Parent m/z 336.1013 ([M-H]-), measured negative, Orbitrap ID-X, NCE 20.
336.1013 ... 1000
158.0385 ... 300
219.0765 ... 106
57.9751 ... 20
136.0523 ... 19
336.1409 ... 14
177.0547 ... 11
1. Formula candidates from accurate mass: C16H20FN3S2 (+0.9 ppm), C17H20ClNO4 (+1.5 ppm), C21H14F3N (+2.2 ppm), C15H19N3O4S (-3.1 ppm), C11H21ClN5O3P (+4.5 ppm); 34 CHNOPSFCl formulas within 5 ppm
2. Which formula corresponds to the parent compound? C15H19N3O4S
3. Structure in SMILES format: CCOCc1nnc(NC(=O)Cc2ccc(OC)c(OC)c2)s1
